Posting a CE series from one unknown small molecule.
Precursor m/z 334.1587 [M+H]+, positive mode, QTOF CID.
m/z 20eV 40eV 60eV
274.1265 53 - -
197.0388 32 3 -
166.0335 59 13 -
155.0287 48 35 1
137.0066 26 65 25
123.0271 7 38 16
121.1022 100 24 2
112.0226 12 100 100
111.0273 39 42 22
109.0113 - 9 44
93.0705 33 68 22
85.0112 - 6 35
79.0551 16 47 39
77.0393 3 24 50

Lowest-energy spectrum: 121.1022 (C9H13+) on top. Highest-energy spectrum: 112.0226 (C5H6NS+) on top.
Main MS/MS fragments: 274.1265 C16H20NOS+; 166.0335 C8H8NOS+; 155.0287 C6H7N2OS+; 137.0066 C7H5OS+; 123.0271 C7H7S+; 121.1022 C9H13+; 112.0226 C5H6NS+; 111.0273 C6H7S+. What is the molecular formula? C17H23N3O2S. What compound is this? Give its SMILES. NC(=O)NC(CC(=O)N1CC2(CCC2)C1C1CC1)c1cccs1.
